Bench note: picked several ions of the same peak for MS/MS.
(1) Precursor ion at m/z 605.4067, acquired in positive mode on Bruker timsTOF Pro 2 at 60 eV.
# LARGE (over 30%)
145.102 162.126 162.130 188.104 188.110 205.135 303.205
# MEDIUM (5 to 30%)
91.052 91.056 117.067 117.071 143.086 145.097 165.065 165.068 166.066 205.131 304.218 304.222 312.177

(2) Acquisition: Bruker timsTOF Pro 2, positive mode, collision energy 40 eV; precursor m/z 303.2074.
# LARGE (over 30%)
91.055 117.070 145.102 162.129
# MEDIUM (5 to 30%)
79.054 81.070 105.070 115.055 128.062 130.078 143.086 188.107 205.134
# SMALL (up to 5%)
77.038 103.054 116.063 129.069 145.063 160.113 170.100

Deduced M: 302.1997 from 605.4067 as [2M+H]+, 302.2001 from 303.2074 as [M+H]+.
FORMULA	C18H26N2O2
FRAGMENTS	from the [M+H]+ precursor, 162.129 C11H16N+, 145.102 C11H13+, 143.086 C11H11+, 117.070 C9H9+, 91.055 C7H7+
SMILES	C1CC(O)CCC1NC(=O)N1CCC(Cc2ccccc2)C1
